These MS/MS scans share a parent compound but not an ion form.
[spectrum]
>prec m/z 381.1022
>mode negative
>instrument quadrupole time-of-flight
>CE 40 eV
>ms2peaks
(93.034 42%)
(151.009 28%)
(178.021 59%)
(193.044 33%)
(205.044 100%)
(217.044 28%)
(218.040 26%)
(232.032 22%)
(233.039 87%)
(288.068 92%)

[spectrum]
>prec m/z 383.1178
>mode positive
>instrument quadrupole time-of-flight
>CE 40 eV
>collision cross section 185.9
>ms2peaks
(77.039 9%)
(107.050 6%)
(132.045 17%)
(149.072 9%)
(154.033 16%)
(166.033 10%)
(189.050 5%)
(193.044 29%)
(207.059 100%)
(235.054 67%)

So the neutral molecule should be 382.1095 from 381.1022 as [M-H]-, 382.1105 from 383.1178 as [M+H]+.
Formula	C19H18N4O3S
Fragments	from the [M-H]- precursor, 205.044 C10H9N2OS-, 193.044 C9H9N2OS-, 178.021 C8H6N2OS-, 93.034 C6H5O-
Name	5,6-dimethyl-2-{2-[3-(phenoxymethyl)-1,2,4-oxadiazol-5-yl]ethyl}-1H,4H-thieno[2,3-d]pyrimidin-4-one
Smiles	Cc1sc2[nH]c(CCc3nc(COc4ccccc4)no3)nc(=O)c2c1C
